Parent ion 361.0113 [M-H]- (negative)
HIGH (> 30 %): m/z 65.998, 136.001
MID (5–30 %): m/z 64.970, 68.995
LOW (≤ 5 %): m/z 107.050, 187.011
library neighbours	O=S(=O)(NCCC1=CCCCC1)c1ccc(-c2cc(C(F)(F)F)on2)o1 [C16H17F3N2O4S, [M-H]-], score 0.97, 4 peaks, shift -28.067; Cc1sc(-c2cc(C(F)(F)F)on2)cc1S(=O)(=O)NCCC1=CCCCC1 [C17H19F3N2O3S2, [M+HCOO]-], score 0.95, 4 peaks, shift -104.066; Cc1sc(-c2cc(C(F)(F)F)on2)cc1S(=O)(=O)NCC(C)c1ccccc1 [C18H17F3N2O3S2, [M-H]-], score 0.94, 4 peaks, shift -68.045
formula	C13H9F3N2O5S
fragments	68.995 CF3-; 65.998 C3NO-; 64.970 HO2S-
smiles	O=S(=O)(NCc1ccco1)c1ccc(-c2cc(C(F)(F)F)on2)o1
name	N-[(FURAN-2-YL)METHYL]-5-[5-(TRIFLUOROMETHYL)-1,2-OXAZOL-3-YL]FURAN-2-SULFONAMIDE
instrument	Orbitrap ID-X
collision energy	60% (normalized)
